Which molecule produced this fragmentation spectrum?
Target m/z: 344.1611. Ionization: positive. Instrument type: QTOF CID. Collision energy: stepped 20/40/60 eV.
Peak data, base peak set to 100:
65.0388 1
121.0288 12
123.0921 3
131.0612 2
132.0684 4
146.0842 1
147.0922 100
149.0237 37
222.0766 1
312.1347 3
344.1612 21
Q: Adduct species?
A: [M+H]+
Q: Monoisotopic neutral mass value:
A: 343.1532
Q: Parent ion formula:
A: C18H22N3O4+
Q: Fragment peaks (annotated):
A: 149.0237 C8H5O3+, 147.0922 C9H11N2+, 121.0288 C7H5O2+
Q: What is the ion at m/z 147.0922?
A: C9H11N2+
Q: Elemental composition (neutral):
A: C18H21N3O4
Q: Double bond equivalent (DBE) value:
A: 10
Q: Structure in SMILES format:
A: COC1CC(c2nc(C)c(C)[nH]2)N(C(=O)c2ccc3c(c2)OCO3)C1
